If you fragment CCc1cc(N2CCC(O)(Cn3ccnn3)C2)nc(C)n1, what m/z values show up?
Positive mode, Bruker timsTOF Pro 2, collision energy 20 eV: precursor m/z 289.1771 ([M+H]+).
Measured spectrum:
MZ Int. Annotation
289.1776 100 C14H21N6O+
204.1500 94 C12H18N3+
261.1720 21
221.1527 11
164.1187 8 C9H14N3+
220.1452 7 C12H18N3O+
206.1296 6 C11H16N3O+
151.1107 5
150.1037 5 C8H12N3+
178.1342 3 C10H16N3+
163.1111 2
Ion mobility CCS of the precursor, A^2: 169.3
